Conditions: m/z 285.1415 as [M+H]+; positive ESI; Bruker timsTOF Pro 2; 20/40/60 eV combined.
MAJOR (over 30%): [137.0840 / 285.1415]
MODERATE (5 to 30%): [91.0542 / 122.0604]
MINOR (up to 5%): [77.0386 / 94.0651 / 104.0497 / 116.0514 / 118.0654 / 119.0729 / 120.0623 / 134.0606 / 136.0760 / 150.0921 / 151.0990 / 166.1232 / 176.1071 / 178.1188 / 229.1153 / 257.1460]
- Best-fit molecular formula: C14H18F2N2O2
- Putative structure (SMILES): CC(C)c1cc(C(=O)N(CC(F)F)C2CC2)cc(O)n1
- What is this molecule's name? N-cyclopropyl-N-(2,2-difluoroethyl)-2-hydroxy-6-(propan-2-yl)pyridine-4-carboxamide
